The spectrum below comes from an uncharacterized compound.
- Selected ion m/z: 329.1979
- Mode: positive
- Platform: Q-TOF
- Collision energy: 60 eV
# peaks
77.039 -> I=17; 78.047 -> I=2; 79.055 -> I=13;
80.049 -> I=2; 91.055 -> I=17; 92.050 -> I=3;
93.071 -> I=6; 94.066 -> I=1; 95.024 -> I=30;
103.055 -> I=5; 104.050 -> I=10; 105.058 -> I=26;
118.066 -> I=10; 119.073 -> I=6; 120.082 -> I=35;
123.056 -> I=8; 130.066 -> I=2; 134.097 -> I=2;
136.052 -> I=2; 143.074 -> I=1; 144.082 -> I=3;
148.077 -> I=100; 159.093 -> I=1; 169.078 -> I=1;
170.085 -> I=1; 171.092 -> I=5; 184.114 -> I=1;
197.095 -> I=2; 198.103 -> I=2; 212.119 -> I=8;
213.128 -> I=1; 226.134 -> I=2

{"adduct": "[M+H]+", "precursor_ion": "C18H25N4O2+", "fragments": "148.077 C9H10NO+; 120.082 C8H10N+; 105.058 C7H7N+; 104.050 C7H6N+; 95.024 C4H3N2O+; 91.055 C7H7+; 79.055 C6H7+; 77.039 C6H5+", "diagnostic_ions": "77.039 = phenyl", "formula": "C18H24N4O2", "rdbe": "9", "groups": "amide, aniline nitrogen, benzene ring, morpholine, pyrazole", "smiles": "CCn1cc(C2CN(C(=O)c3ccc(N(C)C)cc3)CCO2)cn1"}
